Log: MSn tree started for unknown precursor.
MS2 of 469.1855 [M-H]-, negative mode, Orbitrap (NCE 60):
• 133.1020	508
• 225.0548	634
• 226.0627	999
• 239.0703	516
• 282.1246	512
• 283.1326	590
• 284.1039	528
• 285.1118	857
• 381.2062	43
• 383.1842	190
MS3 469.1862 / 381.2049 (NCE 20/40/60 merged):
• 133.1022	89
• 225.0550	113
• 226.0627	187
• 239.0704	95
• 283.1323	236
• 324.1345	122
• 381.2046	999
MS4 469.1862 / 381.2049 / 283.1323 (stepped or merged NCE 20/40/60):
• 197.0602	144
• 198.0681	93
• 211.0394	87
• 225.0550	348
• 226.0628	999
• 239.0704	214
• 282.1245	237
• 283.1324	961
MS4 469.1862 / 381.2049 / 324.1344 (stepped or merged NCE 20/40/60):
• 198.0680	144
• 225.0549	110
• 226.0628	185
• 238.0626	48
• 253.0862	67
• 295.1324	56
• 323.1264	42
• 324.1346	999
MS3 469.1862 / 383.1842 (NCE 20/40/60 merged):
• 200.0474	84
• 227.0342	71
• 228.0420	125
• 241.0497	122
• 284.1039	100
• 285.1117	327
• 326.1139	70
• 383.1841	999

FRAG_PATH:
C26H29O8-, minus C2O4 gives C24H29O4-, minus C6H10O gives C18H19O3-
C26H29O8-, minus C2O4 gives C24H29O4-, minus C4H9 gives C20H20O4-
C26H29O8-, minus C3H2O3 gives C23H27O5-
Question: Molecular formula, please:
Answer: C26H30O8
Question: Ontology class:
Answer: Depsides and depsidones
Question: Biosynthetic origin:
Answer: Polyketides > Aromatic polyketides > Depsidones
Question: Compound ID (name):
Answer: Physodic acid
Question: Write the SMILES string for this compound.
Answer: CCCCCC(=O)Cc1cc(O)cc2c1C(=O)Oc1cc(O)c(C(=O)O)c(CCCCC)c1O2
